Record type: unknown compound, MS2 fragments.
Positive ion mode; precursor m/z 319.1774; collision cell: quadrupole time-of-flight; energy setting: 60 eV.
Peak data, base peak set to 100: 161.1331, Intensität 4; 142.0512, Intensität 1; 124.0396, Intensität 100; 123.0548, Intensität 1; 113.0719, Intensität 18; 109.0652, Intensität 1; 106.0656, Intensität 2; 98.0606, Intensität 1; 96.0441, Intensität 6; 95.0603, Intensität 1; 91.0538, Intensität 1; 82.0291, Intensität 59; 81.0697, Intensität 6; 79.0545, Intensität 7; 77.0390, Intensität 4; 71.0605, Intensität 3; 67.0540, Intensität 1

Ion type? [M+H]+
Molecular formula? C16H22N4O3
Inferred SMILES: C1C(Cc2nnc(CC)o2)CCC1NC(=O)c1nc(C)oc1C
Exam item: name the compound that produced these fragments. N-[(1S,3R)-3-[(5-ethyl-1,3,4-oxadiazol-2-yl)methyl]cyclopentyl]-2,5-dimethyl-1,3-oxazole-4-carboxamide
